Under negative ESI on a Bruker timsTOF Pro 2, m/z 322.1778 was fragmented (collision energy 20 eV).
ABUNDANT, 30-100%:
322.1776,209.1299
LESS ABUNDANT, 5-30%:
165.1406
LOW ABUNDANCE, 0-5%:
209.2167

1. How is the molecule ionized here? [M-H]-
2. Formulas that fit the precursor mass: C16H25N3O4 (+1.8 ppm), C9H22F5N7 (-1.9 ppm), C19H24F3N (-3.1 ppm), C16H25F4NO (-6.7 ppm); 23 CHNOPSFCl formulas within 10 ppm
3. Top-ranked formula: C16H25N3O4
4. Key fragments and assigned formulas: 165.1406 C10H17N2-
5. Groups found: carboxylic acid; amide; morpholine; pyrazole
6. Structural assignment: CC(C)c1cc(C(=O)N2CCOCC2C(=O)O)nn1C(C)(C)C
